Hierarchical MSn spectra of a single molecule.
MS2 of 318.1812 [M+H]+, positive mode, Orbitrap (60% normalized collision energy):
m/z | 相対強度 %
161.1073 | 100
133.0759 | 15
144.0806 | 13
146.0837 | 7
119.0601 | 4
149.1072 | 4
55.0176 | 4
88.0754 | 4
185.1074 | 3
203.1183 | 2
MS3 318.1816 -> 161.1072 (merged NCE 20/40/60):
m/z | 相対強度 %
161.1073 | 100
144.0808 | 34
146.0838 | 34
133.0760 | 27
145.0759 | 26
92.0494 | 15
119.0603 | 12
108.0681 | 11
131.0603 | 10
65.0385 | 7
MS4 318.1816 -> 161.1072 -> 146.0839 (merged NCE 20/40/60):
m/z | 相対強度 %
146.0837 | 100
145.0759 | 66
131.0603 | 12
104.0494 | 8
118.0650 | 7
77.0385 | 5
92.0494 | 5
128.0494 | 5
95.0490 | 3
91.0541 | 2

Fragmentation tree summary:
C17H24N3O3+ -(C7H11NO3)-> C10H13N2+ -(CH3)-> C9H10N2+
{"formula": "C17H23N3O3", "smiles": "c1ccc2c(c1)NC(C)(C)C(=O)N2CCC(=O)N1CCOCC1"}
